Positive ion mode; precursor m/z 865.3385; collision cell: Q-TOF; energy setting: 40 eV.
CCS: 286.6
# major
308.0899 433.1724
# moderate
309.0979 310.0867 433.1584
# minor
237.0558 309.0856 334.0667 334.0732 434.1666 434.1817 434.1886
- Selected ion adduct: [2M+H]+
- Give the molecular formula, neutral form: C21H28N4O2S2
- Compound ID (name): 1-cyclohexyl-3-{3-[2-(2-methyl-1,3-thiazol-4-yl)-4H,5H,6H,7H-thieno[3,2-c]pyridin-5-yl]-3-oxopropyl}urea
- Translate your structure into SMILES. Cc1nc(-c2cc3c(s2)CCN(C(=O)CCNC(=O)NC2CCCCC2)C3)cs1
